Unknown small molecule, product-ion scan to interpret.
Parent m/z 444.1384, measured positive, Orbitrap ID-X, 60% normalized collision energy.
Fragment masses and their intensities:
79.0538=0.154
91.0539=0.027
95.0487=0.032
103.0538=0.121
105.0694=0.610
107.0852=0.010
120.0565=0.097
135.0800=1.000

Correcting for [M+H]+, the parent compound comes out at 444.1384 - 1.0073 = 443.1311 Da.
Mass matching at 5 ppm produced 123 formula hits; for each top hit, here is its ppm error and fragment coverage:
C18H21N9OS2 +0.2 ppm, 100%
C33H17NO +0.2 ppm, 100%
C14H18FN9O7 -0.4 ppm, 100%
C25H21N3O3S +1.7 ppm, 100%
The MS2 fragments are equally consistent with C25H21N3O3S and with C33H17NO; C25H21N3O3S is the formula (+1.7 ppm, RDBE 17).
So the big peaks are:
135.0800 C9H11O+, loss of C16H11N3O2S
105.0694 C8H9+, loss of C17H13N3O3S
103.0538 C8H7+, loss of C17H15N3O3S
95.0487 C6H7O+, loss of C19H15N3O2S
79.0538 C6H7+, loss of C19H15N3O3S
Explained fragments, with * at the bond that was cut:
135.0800 *CCc1ccc(OC)cc1
105.0694 *CCc1ccc(*)cc1
103.0538 *CCc1ccc(*)cc1
95.0487 *Oc1ccc(*)cc1
The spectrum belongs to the C25H21N3O3S compound COc1ccc(CCn2c(-c3cccs3)nc3c(c(=O)c4ccccc4n3C)c2=O)cc1.
